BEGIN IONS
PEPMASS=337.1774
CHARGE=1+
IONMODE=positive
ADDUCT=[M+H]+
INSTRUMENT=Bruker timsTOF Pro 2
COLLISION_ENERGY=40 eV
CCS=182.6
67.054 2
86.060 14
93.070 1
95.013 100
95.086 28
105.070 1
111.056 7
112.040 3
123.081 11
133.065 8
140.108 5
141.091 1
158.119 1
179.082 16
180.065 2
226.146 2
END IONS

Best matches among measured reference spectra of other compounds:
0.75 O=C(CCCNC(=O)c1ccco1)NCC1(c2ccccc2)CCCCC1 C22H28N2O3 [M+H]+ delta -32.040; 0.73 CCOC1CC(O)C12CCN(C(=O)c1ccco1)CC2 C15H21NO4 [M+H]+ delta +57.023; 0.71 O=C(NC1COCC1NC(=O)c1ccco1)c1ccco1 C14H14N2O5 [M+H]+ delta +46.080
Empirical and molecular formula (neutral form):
C17H24N2O5
Identify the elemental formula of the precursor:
C17H25N2O5+
Annotate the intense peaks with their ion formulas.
179.082 C9H11N2O2+, 95.086 C7H11+, 95.013 C5H3O2+
Structural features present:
carboxylic acid; amide; furan
Structure, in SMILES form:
O=C(CCCNC(=O)c1ccco1)NC1CCCCCC1C(=O)O
Can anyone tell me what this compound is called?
2-{4-[(furan-2-yl)formamido]butanamido}cycloheptane-1-carboxylic acid
